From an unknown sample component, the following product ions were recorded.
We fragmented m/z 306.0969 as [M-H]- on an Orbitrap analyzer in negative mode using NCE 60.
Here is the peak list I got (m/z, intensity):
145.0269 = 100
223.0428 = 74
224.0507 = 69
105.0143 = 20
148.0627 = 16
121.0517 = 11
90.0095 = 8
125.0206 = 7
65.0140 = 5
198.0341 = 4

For [M-H]- the neutral molecule weighs 306.0969 + 1.0073 = 307.1042.
Filtering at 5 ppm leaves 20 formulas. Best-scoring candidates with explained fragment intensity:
C14H12F3N5 -1.0 ppm, 76%
C13H19F2NO3S -3.9 ppm, 54%
C11H13F4N5O -4.7 ppm, 75%
Of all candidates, C14H12F3N5 explains the product ions best (-1.0 ppm, RDBE 10).
Interpreting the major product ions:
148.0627 C6H6N5-, loss of C8H5F3
145.0269 C7H4F3-, loss of C7H7N5
125.0206 C7H3F2-, loss of C7H8FN5
121.0517 C5H5N4-, loss of C9H6F3N
105.0143 C7H2F-, loss of C7H9F2N5
Spectrum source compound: Cn1ncc2c(NCCc3ccc(F)c(F)c3F)ncnc21, C14H12F3N5.
